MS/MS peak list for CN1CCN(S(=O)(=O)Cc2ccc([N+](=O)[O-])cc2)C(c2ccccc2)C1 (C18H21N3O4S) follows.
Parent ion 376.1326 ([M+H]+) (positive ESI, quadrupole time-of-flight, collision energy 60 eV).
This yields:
intense, 30-100%	78.047 / 85.076 / 144.082 / 146.097
moderate, 5-30%	77.039 / 91.055 / 105.071 / 106.042 / 115.055 / 117.070 / 118.066 / 119.074 / 130.066 / 131.074 / 132.081 / 133.088 / 134.097
